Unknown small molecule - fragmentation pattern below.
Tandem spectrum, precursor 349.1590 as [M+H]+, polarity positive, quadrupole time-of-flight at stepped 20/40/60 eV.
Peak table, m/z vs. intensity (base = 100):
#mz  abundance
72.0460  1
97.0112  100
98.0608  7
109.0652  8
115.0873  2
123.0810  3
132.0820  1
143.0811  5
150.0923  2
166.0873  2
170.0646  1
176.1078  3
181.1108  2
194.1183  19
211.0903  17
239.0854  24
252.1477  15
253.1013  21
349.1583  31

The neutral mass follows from [M+H]+ as 349.1590 - 1.0073 = 348.1517 Da.
Formula: C18H24N2O3S, +2.8 ppm, RDBE 8 (one of 66 candidates at 10 ppm).
Explaining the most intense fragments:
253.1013 C12H17N2O2S+, loss of C6H8O
252.1477 C13H20N2O3+, loss of C5H5S
239.0854 C11H15N2O2S+, loss of C7H10O
211.0903 C10H15N2OS+, loss of C8H10O2
194.1183 C11H16NO2+, loss of C7H9NOS
143.0811 C6H11N2O2+, loss of C12H14OS
109.0652 C7H9O+, loss of C11H16N2O2S
98.0608 C5H8NO+, loss of C13H17NO2S
97.0112 C5H5S+, loss of C13H20N2O3
Portions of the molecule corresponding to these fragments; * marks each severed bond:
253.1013 *C1COCCN1CC(=O)N(C)Cc1cccs1
252.1477 *N(C)C(=O)CN1CCOCC1c1ccc(CC)o1
211.0903 *CCN(*)CC(=O)N(C)Cc1cccs1
194.1183 *CN1CCOCC1c1ccc(CC)o1
Everything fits CCc1ccc(C2COCCN2CC(=O)N(C)Cc2cccs2)o1, a C18H24N2O3S molecule.
